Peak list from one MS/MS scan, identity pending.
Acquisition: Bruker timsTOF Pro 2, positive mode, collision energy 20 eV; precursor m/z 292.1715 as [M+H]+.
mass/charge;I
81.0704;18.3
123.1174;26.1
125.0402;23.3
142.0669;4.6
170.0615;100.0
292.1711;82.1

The [M+H]+ assignment implies a neutral mass of 292.1715 - 1.0073 = 291.1642 Da.
Accurate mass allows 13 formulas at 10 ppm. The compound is C17H22FNO2 (+2.6 ppm, 7 rings plus double bonds).
Top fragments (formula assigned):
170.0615 C8H9FNO2+, loss of C9H14
142.0669 C7H9FNO+, loss of C10H14O
125.0402 C7H6FO+, loss of C10H17NO
123.1174 C9H15+, loss of C8H8FNO2
81.0704 C6H9+, loss of C11H14FNO2
Bond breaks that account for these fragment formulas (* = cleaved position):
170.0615 *NC(=O)COc1ccccc1F
125.0402 *COc1ccccc1F
123.1174 *C(C)C1CC2CCC1C2
81.0704 *CC1CCC(*)C1
Formula C17H22FNO2 - structure CC(NC(=O)COc1ccccc1F)C1CC2CCC1C2.
